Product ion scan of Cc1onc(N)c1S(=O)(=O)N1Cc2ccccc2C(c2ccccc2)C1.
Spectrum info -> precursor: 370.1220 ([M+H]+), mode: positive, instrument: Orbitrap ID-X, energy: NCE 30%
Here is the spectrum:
# intense (over 30%)
193.1012 [C15H13+] / 208.1122 [C15H14N+]
# moderate (5 to 30%)
91.0541 [C7H7+] / 115.0541 [C9H7+] / 131.0728 [C9H9N+] / 178.0777 [C14H10+] / 218.0271
# faint (up to 5%)
55.0290 [C2H3N2+] / 130.0649 [C9H8N+] / 163.0168 [C4H7N2O3S+] / 178.0280 [C4H8N3O3S+] / 179.0122 / 192.0936 [C15H12+] / 209.1198 [C15H15N+] / 210.1281 [C15H16N+]
